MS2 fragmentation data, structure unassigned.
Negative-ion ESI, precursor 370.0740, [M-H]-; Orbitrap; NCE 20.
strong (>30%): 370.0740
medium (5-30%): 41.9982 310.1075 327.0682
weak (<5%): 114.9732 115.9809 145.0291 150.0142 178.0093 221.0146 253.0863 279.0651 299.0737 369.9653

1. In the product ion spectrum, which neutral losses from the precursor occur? CHNO (isocyanic acid) to 327.0682
2. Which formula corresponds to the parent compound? C19H17NO5S
3. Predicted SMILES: C(=O)(COc1ccc(CC2SC(=O)NC2=O)cc1)c1cccc(OC)c1
